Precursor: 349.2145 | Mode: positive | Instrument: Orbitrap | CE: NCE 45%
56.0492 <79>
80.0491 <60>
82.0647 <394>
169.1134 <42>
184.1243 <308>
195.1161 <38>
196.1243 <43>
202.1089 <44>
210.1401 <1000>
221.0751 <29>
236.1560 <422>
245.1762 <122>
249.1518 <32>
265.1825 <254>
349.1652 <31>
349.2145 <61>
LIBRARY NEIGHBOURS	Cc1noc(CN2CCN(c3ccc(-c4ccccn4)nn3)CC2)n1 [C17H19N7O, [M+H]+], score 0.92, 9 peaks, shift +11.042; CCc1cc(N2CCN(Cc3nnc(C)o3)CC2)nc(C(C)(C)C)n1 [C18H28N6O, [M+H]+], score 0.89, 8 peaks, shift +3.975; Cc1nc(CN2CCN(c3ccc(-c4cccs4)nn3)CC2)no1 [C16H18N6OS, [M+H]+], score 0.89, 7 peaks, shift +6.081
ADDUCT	[M+H]+
FORMULA	C17H25FN6O
FRAGMENTS	265.1825 C14H22FN4+, 245.1762 C14H21N4+, 236.1560 C13H19FN3+, 210.1401 C11H17FN3+, 184.1243 C9H15FN3+, 82.0647 C5H8N+, 80.0491 C5H6N+, 56.0492 C3H6N+
SMILES	Cc1nc(CN2CCN(c3nc(C(C)(C)C)nc(C)c3F)CC2)no1
